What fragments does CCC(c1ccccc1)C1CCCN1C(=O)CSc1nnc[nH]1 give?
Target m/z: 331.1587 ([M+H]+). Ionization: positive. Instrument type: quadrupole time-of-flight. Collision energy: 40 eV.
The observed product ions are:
[70.040]=35
[91.054]=629
[95.086]=57
[105.070]=144
[114.012]=1000
[117.070]=306
[119.086]=60
[131.086]=311
[142.007]=308
[145.102]=61
[190.160]=199
CCS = 177.3
